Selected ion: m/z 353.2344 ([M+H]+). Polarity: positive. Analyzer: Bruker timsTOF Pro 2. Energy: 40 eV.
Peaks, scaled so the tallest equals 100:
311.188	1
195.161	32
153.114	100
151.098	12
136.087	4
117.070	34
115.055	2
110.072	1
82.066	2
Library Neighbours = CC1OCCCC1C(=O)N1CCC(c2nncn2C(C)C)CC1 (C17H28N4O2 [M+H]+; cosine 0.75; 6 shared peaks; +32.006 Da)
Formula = C21H28N4O
Smiles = CC(C)n1cnnc1C1CCN(C(=O)CC2CCc3ccccc32)CC1
